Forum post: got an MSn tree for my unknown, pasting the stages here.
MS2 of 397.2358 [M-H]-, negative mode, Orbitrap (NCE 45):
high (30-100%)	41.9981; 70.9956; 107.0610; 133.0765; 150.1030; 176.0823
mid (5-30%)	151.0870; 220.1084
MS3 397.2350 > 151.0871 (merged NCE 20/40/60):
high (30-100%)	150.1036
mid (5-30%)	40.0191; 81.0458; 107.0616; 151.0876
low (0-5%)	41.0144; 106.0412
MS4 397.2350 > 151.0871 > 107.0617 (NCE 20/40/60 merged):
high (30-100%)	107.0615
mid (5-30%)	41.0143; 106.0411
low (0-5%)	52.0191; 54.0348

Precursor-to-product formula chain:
C21H29N6O2- -(C13H18N4O)-> C8H11N2O- -(C2H4O)-> C6H7N2-
{"formula": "C21H30N6O2", "smiles": "Cc1cc(N2CCN(C(=O)c3n[nH]c4c3CC(C)OC4C)CC2)nc(C(C)C)n1"}
